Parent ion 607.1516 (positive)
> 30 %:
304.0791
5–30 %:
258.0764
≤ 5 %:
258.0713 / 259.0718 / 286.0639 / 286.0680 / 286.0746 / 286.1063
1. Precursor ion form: [2M+H]+
2. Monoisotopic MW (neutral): 303.0718
3. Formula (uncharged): C13H12F3NO4
4. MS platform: Bruker timsTOF Pro 2
5. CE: 20 eV
6. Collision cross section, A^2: 223.5
